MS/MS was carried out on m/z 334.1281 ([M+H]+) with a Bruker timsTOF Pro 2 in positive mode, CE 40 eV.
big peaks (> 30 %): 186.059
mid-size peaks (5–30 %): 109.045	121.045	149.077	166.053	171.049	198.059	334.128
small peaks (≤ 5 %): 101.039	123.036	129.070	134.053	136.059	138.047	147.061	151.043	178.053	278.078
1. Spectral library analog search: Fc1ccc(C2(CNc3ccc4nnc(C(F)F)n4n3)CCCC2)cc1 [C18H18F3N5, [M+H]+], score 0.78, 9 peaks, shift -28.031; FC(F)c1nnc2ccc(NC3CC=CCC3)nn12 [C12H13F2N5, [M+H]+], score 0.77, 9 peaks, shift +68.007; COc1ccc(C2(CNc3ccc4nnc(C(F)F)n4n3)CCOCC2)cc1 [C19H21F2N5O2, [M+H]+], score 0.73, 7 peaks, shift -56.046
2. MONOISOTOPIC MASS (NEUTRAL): 333.1201
3. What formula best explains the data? C16H14F3N5
4. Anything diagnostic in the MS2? 109.045 = fluorobenzyl
5. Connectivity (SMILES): Fc1cccc(C2(CNc3ccc4nnc(C(F)F)n4n3)CC2)c1
